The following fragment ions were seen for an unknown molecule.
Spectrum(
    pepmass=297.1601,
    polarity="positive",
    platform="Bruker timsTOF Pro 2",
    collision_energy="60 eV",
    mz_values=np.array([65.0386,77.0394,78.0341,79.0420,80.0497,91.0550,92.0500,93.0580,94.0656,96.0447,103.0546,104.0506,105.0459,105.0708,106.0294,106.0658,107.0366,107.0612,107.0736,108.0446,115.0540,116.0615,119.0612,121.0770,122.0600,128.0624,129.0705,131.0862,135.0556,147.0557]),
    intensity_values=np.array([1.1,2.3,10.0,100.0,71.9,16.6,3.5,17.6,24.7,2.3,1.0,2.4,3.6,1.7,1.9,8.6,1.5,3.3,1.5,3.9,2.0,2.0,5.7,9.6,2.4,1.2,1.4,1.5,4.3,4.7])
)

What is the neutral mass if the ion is [M+H]+? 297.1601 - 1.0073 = 296.1528 Da.
24 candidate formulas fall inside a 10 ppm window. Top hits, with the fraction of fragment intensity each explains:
C11H20N8S -1.1 ppm, 100%
C18H20N2O2 +1.2 ppm, 100%
C15H21FN2O3 -2.7 ppm, 100%
C13H21ClN6 +4.1 ppm, 100%
No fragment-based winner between C18H20N2O2 and C11H20N8S; C18H20N2O2 is assigned (+1.2 ppm, RDBE 10).
Reading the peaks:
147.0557 C8H7N2O+, loss of C10H14O
121.0770 C7H9N2+, loss of C11H12O2
119.0612 C7H7N2+, loss of C11H14O2
94.0656 C6H8N+, loss of C12H13NO2
93.0580 C6H7N+, loss of C12H14NO2
91.0550 C7H7+, loss of C11H14N2O2; benzyl/tropylium
80.0497 C5H6N+, loss of C13H15NO2
79.0420 C5H5N+, loss of C13H16NO2
78.0341 C5H4N+, loss of C13H17NO2
Structural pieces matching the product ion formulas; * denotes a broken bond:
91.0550 *Cc1ccccc1
80.0497 *c1ccncc1
79.0420 *c1ccncc1
78.0341 *c1ccncc1
In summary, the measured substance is C(CC1CN(C(=O)c2ccncc2)CCO1)c1ccccc1, of composition C18H20N2O2.
